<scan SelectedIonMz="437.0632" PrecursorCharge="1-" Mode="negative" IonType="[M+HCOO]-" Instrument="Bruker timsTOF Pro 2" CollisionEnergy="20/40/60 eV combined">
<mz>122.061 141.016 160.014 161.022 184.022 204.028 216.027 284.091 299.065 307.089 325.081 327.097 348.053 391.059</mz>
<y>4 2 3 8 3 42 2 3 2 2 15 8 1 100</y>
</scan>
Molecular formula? C15H15F3N2O5S. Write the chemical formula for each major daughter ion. 391.059 C15H14F3N2O5S-, 327.097 C15H14F3N2O3-, 325.081 C15H12F3N2O3-, 204.028 C8H5F3NO2-, 161.022 C7H4F3O-. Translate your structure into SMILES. NC(=O)C1CCS(=O)(=O)C12CN(C(=O)c1ccc(C(F)(F)F)c(O)c1)C2.
